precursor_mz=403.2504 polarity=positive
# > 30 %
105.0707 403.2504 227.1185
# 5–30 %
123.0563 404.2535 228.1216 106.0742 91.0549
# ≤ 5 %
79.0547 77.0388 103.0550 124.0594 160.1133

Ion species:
[M+H]+
Write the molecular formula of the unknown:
C25H30N4O
Identify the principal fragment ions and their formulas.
227.1185 C14H15N2O+; 123.0563 C6H7N2O+; 105.0707 C8H9+
What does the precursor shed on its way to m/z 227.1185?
C11H16N2
What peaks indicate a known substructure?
91.0549 = benzyl/tropylium, 77.0388 = phenyl
What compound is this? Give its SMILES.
Cc1ccc(Cn2nc(C)c(C(=O)NC3CCN(Cc4ccccc4)C3)c2C)cc1
Instrument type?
Bruker timsTOF Pro 2
Which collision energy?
stepped 20/40/60 eV
CCS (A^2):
209.2
